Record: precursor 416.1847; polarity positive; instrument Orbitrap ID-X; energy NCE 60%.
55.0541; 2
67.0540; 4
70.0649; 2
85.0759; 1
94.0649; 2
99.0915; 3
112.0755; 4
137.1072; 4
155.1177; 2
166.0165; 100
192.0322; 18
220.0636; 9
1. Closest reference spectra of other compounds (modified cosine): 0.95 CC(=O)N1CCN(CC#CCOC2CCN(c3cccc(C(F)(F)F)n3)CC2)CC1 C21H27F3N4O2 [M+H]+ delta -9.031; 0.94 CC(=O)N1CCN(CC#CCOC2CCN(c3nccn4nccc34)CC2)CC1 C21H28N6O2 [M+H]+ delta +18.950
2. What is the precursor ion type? [M+H]+
3. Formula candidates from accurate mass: C21H26ClN5O2 (-0.2 ppm), C27H26FNS (+1.0 ppm), C11H23F6N7O3 (+1.8 ppm), C11H26FN9O5S (+3.0 ppm), C18H26FN3O7 (+4.7 ppm); 56 CHNOPSFCl formulas within 5 ppm
4. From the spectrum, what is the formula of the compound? C21H26ClN5O2
5. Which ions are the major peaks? 220.0636 C11H11ClN3+, 192.0322 C9H7ClN3+, 166.0165 C7H5ClN3+, 137.1072 C8H13N2+, 112.0755 C6H10NO+, 99.0915 C5H11N2+, 67.0540 C5H7+
6. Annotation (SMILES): c1c(C#N)cnc(N2CCC(OCC#CCN3CCN(C(C)=O)CC3)CC2)c1Cl
